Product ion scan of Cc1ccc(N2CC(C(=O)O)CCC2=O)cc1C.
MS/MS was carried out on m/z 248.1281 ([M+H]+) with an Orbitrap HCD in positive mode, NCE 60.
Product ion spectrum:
m/z	Intensity %	annotation
79.054	6
91.054	5	C7H7+
105.069	15	C8H9+
106.077	7	C8H10+
107.085	7	C8H11+
119.073	5	C8H9N+
132.080	4	C9H10N+
134.096	100	C9H12N+
